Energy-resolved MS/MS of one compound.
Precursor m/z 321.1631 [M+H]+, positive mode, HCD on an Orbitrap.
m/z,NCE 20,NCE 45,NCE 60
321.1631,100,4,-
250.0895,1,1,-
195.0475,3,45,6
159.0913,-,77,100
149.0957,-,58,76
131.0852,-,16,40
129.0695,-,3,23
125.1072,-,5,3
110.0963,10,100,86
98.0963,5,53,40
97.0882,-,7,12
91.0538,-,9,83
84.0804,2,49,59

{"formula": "C17H24N2O2S", "smiles": "O=S(=O)(c1ccc2c(c1)CCCC2)N1CC(N2CCCC2)C1"}
